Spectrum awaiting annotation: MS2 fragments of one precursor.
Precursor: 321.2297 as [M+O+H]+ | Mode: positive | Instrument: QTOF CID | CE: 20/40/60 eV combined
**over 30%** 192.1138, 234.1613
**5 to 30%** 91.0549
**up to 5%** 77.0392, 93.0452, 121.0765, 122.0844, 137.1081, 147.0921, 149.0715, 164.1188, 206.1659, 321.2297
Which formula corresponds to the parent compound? C17H28N4O. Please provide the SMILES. C(C)CN(CCN1CCCC1)C(=O)c1cc(CC)nnc1C.
